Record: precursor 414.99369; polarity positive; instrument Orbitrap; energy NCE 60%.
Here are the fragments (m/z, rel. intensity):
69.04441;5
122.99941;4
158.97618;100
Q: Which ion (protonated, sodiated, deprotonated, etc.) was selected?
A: [M+H]+
Q: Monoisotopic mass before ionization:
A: 413.9860
Q: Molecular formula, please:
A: C18H14Cl4N2O
Q: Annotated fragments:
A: 158.97618 C7H5Cl2+; 122.99941 C7H4Cl+; 69.04441 C3H5N2+
Q: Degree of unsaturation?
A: 11
Q: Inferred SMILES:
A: Clc1ccc(C(Cn2ccnc2)OCc2c(Cl)cccc2Cl)c(Cl)c1
Q: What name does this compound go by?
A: Isoconazole
